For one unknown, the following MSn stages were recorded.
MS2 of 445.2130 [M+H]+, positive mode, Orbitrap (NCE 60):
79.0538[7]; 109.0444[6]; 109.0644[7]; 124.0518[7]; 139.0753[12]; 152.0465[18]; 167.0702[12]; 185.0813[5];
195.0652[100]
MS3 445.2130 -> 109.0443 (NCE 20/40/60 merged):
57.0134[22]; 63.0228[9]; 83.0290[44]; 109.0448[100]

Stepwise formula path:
C24H30FN2O5+ -(C17H24N2O5)-> C7H6F+
Give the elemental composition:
C24H29FN2O5
Structural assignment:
N1(C(=O)c2cc(OC)c(OC)c(OC)c2)CCCC(C)(C(=O)NCc2ccc(F)cc2)C1
